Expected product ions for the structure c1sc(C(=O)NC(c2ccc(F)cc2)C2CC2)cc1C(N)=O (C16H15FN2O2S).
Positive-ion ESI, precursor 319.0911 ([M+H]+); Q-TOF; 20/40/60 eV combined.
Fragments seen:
S [over 30%]	149.0783,153.9954
M [5 to 30%]	70.0270,101.0396,109.0283,109.0428,109.0469,115.0534,121.0117,147.0580,149.0748
W [up to 5%]	101.0594,134.0515,134.0611,139.0210,187.0857
Collision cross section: 171.0
